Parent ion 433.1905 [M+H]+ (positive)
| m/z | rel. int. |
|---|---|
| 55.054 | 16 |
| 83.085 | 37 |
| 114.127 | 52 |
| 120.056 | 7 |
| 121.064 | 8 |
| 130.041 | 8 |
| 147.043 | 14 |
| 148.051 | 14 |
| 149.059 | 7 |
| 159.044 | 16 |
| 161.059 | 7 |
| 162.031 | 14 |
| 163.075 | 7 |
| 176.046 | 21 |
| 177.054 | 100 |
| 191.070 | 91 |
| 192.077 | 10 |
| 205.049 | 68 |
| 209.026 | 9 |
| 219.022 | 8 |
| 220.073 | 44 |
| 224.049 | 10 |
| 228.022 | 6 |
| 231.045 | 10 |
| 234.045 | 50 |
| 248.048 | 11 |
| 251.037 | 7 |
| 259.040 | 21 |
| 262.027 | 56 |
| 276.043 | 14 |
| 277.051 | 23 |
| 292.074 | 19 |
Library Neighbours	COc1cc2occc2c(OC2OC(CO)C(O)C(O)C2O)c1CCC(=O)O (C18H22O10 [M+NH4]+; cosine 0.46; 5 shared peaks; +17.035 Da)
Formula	C21H28N4O4S
Rdbe	10
Smiles	COc1ccc(C(c2sc3ncnn3c2O)N(C)C2CCCCC2)c(OC)c1OC
Instrument	Orbitrap ID-X
Collision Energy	NCE 60%
